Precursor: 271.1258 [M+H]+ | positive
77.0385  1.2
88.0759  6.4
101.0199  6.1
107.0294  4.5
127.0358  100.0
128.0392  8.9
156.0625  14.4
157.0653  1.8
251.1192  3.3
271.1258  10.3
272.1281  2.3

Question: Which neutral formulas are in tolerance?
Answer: C13H16F2N2O2 (+2.0 ppm), C11H21F2O3P (-4.1 ppm), C10H23ClN2O2S (+6.1 ppm); 20 CHNOPSFCl formulas within 10 ppm
Question: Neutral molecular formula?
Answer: C13H16F2N2O2
Question: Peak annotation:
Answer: 251.1192 C13H16FN2O2+; 156.0625 C8H8F2N+; 127.0358 C7H5F2+; 107.0294 C7H4F+; 88.0759 C4H10NO+
Question: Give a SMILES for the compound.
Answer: O=C(CNCc1ccc(F)cc1F)N1CCOCC1
Question: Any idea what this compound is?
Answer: 2-{[(2,4-difluorophenyl)methyl]amino}-1-(morpholin-4-yl)ethan-1-one
Question: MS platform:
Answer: Bruker timsTOF Pro 2
Question: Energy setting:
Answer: 20/40/60 eV combined
Question: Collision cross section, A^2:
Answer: 161.4
